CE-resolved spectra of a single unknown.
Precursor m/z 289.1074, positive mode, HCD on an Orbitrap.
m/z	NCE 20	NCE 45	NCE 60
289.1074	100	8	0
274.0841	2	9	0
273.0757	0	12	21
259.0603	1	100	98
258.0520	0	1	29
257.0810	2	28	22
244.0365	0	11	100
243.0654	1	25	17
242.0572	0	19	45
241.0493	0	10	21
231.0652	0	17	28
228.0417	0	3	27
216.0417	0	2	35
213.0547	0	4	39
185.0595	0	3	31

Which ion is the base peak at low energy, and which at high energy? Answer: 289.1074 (C16H17O5+) and 244.0365 (C13H8O5+), respectively.
Adduct: [M+H]+
Fragments: 273.0757 C15H13O5+; 259.0603 C14H11O5+; 258.0520 C14H10O5+; 257.0810 C15H13O4+; 244.0365 C13H8O5+; 243.0654 C14H11O4+; 242.0572 C14H10O4+; 241.0493 C14H9O4+
Formula: C16H16O5
Np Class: Shikimates and Phenylpropanoids; Coumarins; Pyranocoumarins
Smiles: COc1c2c(c(OC)c3oc(=O)ccc13)OC(C)(C)C=C2
Name: Racemosin
Main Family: Rutaceae
